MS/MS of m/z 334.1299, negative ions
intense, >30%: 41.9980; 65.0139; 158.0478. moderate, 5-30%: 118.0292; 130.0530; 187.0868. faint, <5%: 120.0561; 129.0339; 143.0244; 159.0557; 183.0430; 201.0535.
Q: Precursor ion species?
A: [M-H]-
Q: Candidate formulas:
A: C9H23ClFN5O5 (0.0 ppm), C8H23F2N7OS2 (-0.5 ppm), C13H18ClN9 (-0.6 ppm), C18H17N5O2 (-3.1 ppm), C12H22ClN5O4 (+3.4 ppm); 26 CHNOPSFCl formulas within 5 ppm
Q: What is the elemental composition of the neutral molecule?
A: C18H17N5O2
Q: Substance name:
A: 3-(3-ethoxyphenyl)-N'-(3-pyridinylmethylene)-1H-pyrazole-5-carbohydrazide
Q: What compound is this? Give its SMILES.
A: CCOc1cccc(-c2cc(C(=O)NN=Cc3cccnc3)[nH]n2)c1
Q: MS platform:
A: Orbitrap ID-X
Q: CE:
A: 60% (normalized)
